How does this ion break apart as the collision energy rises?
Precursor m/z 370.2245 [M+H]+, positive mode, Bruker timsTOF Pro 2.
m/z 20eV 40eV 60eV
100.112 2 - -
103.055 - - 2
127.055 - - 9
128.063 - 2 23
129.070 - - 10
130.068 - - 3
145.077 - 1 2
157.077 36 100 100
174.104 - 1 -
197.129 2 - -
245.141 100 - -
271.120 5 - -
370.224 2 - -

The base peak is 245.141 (C13H17N4O+) when the collision energy is low and 157.077 (C10H9N2+) when it is high.
1. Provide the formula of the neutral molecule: C20H27N5O2
2. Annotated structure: [nH]1nccc1-c1ccc(CNC(=O)CCNC(=O)NC2CCCCC2)cc1
